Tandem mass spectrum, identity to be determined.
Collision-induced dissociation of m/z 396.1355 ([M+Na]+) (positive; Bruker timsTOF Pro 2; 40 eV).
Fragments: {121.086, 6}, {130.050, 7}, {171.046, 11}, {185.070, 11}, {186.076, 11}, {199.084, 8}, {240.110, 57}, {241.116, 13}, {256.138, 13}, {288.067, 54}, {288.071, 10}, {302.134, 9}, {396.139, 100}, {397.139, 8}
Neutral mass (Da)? 373.1460
The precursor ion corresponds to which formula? C19H23N3NaO3S+
List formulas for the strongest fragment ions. 302.134 C16H20N3OS+; 288.067 C13H15NNaO3S+; 240.110 C12H15N3NaO+; 199.084 C10H12N2NaO+; 186.076 C9H11N2NaO+; 185.070 C9H10N2NaO+
Label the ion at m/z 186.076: C9H11N2NaO+
Precursor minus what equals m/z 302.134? C3H3NaO2
Assigned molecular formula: C19H23N3O3S
Double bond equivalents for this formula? 10
Identify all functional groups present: amide, methoxy, pyridine, piperidine, thiophene
Structure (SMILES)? C1C(C(=O)Nc2ccc(C)cn2)CCCN1C(=O)c1sc(C)cc1OC
